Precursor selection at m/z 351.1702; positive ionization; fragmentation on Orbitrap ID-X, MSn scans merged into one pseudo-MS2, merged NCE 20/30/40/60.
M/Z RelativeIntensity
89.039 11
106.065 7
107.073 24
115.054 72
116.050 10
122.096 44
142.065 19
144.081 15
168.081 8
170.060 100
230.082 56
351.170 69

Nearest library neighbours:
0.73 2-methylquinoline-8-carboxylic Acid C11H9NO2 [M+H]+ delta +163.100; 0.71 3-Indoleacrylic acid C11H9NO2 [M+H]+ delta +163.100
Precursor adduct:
[M+H-H2O]+
Identify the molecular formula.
C21H24N2O4
Top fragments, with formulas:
230.082 C13H12NO3+, 170.060 C11H8NO+, 122.096 C8H12N+, 115.054 C9H7+, 107.073 C7H9N+
Name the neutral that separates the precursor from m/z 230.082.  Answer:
C8H11N
How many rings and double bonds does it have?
11
Compound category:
Indolizidines
Functional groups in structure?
ester; lactam; methoxy; tertiary amine; benzene ring; piperidine; pyrrolidine
Best-matching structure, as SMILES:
C12CN3CCC4(C(=O)Nc5ccccc54)C3CC1C(C(=O)OC)=COC2C
Identity:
Uncarine A
Note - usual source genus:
Uncaria
